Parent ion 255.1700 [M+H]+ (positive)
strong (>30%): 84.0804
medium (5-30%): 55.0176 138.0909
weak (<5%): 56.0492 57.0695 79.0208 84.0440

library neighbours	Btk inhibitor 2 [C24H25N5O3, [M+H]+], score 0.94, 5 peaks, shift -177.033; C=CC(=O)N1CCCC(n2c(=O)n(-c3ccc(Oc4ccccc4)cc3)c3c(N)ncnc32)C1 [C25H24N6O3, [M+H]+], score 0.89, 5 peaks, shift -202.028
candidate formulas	C13H22N2O3 (-1.3 ppm), C8H23ClN6O (+2.1 ppm), C7H23N6O2P (+2.8 ppm); 4 CHNOPSFCl formulas within 5 ppm
formula	C13H22N2O3
precursor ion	C13H23N2O3+
smiles	C=CC(=O)N1CCCC(NC(=O)OC(C)(C)C)C1
instrument	Orbitrap ID-X
collision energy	60% (normalized)
